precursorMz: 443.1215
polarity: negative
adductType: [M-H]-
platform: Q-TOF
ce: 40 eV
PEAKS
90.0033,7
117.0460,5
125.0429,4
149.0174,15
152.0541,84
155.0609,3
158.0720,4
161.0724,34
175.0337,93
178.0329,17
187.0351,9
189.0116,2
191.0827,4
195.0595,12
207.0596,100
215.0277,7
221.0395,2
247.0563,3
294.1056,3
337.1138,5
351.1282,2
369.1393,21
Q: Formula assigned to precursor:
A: C21H23N4O3S2-
Q: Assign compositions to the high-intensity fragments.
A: 207.0596 C10H11N2OS-; 195.0595 C9H11N2OS-; 187.0351 C10H7N2S-; 178.0329 C9H8NOS-; 175.0337 C9H7N2S-; 161.0724 C9H9N2O-; 152.0541 C8H10NS-; 149.0174 C7H5N2S-
Q: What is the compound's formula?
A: C21H24N4O3S2
Q: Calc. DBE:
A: 12
Q: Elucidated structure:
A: COCCn1c(SCC(=O)Nc2sc3c(c2C(N)=O)CCCC3)nc2ccccc21
